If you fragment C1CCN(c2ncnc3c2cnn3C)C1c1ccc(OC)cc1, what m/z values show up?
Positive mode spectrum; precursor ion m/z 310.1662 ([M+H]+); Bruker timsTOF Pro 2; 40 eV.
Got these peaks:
161.097 (999, C11H13O+), 202.109 (872, C10H12N5+), 146.074 (676), 91.055 (429, C7H7+), 121.065 (353, C8H9O+), 129.071 (237, C10H9+), 107.050 (174, C7H7O+)
